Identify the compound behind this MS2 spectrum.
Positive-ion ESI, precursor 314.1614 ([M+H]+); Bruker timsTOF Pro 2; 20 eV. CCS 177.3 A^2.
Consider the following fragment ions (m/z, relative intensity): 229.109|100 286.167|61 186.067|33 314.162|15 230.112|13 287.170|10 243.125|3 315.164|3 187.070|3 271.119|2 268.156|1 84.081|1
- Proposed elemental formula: C16H19N5O2
- Compound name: 3,3-dimethyl-4-[4-(1-methyl-1H-1,2,4-triazol-3-yl)benzoyl]piperazin-2-one
- Can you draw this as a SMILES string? Cn1cnc(-c2ccc(C(=O)N3CCNC(=O)C3(C)C)cc2)n1
